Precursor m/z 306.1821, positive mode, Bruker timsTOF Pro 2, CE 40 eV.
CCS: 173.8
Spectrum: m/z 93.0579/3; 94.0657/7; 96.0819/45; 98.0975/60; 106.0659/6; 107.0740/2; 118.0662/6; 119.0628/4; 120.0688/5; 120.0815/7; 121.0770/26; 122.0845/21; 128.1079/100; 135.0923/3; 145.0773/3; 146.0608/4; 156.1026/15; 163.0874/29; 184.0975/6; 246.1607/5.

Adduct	[M+H]+
Candidate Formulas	C13H24FN3O4 (-0.9 ppm), C14H28NO4P (-2.5 ppm), C16H23N3O3 (+2.9 ppm), C11H21F2N7O (-9.0 ppm); 16 CHNOPSFCl formulas within 10 ppm
Formula	C16H23N3O3
Fragments	128.1079 C7H14NO+; 98.0975 C6H12N+; 96.0819 C6H10N+
Rdbe	7
Groups	amide; lactam; methoxy; pyridine
Smiles	COC1CCCCN(CC(=O)NCc2ccncc2C)C1=O
Name	2-(3-methoxy-2-oxoazepan-1-yl)-N-[(3-methylpyridin-4-yl)methyl]acetamide
